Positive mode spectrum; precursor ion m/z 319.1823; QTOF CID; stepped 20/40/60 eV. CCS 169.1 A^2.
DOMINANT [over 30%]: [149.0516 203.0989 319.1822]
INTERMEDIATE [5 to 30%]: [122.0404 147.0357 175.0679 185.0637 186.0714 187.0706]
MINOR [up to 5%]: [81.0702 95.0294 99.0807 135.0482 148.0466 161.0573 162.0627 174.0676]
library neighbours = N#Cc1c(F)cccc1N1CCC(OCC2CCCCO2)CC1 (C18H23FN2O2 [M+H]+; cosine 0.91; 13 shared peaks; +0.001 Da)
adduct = [M+H]+
formula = C18H23FN2O2
rdbe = 8
smiles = Fc1ccc(N2CCC(OCC3CCCCO3)CC2)c(C#N)c1
